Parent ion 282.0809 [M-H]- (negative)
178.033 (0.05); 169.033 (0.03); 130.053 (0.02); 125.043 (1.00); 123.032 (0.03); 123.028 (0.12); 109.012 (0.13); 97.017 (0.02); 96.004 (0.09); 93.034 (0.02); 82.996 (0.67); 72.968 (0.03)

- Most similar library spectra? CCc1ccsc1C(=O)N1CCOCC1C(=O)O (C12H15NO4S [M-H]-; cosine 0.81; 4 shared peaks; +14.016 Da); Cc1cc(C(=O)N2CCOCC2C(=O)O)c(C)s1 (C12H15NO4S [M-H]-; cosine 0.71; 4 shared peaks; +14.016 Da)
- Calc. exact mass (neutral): 283.0878
- Deduce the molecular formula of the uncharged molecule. C13H17NO4S
- Formula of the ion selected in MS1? C13H16NO4S-
- In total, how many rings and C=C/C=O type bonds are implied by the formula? 6
- Structure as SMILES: O=C(C(C)Cc1cccs1)N1CCOCC1C(=O)O
- Instrument: Bruker timsTOF Pro 2
- Energy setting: 60 eV
- Collision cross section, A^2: 165.1
